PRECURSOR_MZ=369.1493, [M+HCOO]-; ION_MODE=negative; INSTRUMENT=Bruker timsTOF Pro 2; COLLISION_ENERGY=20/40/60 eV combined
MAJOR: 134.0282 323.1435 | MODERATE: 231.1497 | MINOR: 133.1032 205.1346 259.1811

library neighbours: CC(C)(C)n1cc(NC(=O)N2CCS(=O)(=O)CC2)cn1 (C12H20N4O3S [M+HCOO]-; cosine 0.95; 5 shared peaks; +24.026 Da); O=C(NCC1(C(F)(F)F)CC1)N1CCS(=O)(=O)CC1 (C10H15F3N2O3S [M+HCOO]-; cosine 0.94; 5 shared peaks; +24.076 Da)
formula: C16H24N2O3S
fragments: 323.1435 C16H23N2O3S-, 259.1811 C16H23N2O-, 231.1497 C14H19N2O-, 205.1346 C12H17N2O-, 134.0282 C4H8NO2S-
neutral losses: CH2O2 (formic acid from the adduct) to 323.1435
smiles: Cc1cc(C)c(CCNC(=O)N2CCS(=O)(=O)CC2)c(C)c1
